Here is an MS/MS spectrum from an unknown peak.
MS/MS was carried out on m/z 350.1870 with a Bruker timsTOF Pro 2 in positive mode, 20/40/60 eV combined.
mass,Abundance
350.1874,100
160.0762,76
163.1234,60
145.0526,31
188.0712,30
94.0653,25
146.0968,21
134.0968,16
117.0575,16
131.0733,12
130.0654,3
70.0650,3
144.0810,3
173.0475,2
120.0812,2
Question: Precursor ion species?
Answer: [M+H]+
Question: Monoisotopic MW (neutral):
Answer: 349.1790
Question: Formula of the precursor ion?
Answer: C21H24N3O2+
Question: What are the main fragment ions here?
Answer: 188.0712 C11H10NO2+, 163.1234 C10H15N2+, 160.0762 C10H10NO+, 145.0526 C9H7NO+, 94.0653 C6H8N+
Question: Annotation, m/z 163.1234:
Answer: C10H15N2+
Question: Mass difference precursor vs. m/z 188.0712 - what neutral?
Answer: C10H14N2
Question: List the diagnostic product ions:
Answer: 130.0654 = indolylmethyl (quinolinium); 70.0650 = pyrrolinium (proline/pyrrolidine immonium)
Question: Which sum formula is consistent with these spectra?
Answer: C21H23N3O2
Question: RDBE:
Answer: 12
Question: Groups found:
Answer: amide; methoxy; benzene ring; pyridine; indole; pyrrolidine
Question: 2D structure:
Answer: COc1ccc2[nH]cc(CC(=O)N3CCCC3c3cccc(C)n3)c2c1
